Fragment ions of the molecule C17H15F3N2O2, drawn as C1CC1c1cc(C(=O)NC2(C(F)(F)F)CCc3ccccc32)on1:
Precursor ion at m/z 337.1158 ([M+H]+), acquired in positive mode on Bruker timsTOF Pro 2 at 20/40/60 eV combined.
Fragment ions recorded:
80.0513:6 108.0459:13 110.0592:4[C6H8NO+] 115.0550:13 116.0618:11[C9H8+] 133.0432:5 134.0485:5 145.0445:9[C10H6F+] 153.0661:77[C7H9N2O2+] 164.0444:12 165.0505:100[C10H7F2+] 185.0581:88[C10H8F3+]
CCS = 256.5
